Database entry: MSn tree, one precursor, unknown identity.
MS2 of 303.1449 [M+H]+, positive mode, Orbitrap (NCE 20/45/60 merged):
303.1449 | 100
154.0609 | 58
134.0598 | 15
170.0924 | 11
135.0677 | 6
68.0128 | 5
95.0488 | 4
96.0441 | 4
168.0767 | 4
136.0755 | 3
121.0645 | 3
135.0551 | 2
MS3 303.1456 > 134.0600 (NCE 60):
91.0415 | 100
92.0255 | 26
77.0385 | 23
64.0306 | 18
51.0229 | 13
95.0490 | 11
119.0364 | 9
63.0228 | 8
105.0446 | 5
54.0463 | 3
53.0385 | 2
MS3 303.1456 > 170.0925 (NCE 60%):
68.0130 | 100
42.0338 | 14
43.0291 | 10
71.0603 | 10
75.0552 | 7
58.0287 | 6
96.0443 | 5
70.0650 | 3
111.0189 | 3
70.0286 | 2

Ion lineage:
C15H19N4O3+ -(C7H11N3O2)-> C8H8NO+
C15H19N4O3+ -(C8H7NO)-> C7H12N3O2+
{"formula": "C15H18N4O3", "smiles": "c1(=O)cc(N(CC)N=Cc2ccc(OC)cc2)[nH]c(=O)n1C"}
